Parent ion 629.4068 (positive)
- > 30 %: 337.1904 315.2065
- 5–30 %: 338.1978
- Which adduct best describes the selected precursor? [2M+H]+
- Uncharged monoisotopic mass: 314.1994
- Chemical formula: C19H26N2O2
- Annotated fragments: 315.2065 C19H27N2O2+
- Which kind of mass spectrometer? Bruker timsTOF Pro 2
- Which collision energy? 40 eV
- CCS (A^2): 242.1
